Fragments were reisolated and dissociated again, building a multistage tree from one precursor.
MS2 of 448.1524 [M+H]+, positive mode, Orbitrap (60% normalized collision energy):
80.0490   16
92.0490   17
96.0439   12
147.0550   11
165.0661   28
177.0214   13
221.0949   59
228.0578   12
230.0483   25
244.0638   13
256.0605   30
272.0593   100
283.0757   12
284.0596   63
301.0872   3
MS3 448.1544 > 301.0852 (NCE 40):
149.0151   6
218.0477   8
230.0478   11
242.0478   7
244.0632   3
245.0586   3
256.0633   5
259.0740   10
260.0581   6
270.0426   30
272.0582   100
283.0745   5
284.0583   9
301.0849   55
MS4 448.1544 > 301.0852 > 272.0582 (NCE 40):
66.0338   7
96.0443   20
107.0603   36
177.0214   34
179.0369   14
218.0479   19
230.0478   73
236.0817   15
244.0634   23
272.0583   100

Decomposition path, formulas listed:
C24H23ClN5O2+ -(C9H9NO)-> C15H14ClN4O+ -(CH3N)-> C14H11ClN3O+
{"formula": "C24H22ClN5O2", "smiles": "CCc1ccc(NC(=O)N2CCc3nc4cc(-c5ccccc5Cl)[nH]n4c(=O)c3C2)cc1"}
